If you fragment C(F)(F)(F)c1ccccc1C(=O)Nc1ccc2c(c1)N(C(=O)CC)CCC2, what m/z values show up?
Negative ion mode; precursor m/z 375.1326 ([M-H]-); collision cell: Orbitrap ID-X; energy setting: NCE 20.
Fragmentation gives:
strong (>30%): 375.134
medium (5-30%): 44.998 145.027
weak (<5%): 173.072 229.099 299.101
